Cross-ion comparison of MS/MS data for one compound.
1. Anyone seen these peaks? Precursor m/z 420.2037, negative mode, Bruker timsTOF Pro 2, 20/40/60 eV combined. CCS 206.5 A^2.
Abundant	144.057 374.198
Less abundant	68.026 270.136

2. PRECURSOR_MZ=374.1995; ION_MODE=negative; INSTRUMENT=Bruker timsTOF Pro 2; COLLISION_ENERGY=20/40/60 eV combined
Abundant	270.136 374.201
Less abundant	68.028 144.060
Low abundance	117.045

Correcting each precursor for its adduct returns 375.2055 from 420.2037 as [M+HCOO]-; 375.2068 from 374.1995 as [M-H]-.
Q: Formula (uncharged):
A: C22H25N5O
Q: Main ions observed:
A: from the [M+HCOO]- precursor, 374.198 C22H24N5O-; 270.136 C14H16N5O-; 144.057 C8H6N3-; 68.026 C2H2N3-
Q: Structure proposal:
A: O=C(NCC1CCN(CCc2ccccc2)C1)c1cccc(-n2cncn2)c1
Q: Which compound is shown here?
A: N-{[1-(2-phenylethyl)pyrrolidin-3-yl]methyl}-3-(1H-1,2,4-triazol-1-yl)benzamide
